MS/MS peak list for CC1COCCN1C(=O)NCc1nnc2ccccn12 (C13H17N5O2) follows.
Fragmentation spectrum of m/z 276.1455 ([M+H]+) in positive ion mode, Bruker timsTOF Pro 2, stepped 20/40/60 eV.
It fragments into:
data = [(175.0623, 1.00), (132.0565, 0.40), (276.1460, 0.18), (93.0458, 0.06), (78.0350, 0.05), (120.0567, 0.03), (102.0924, 0.03)]
Collision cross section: 166.3
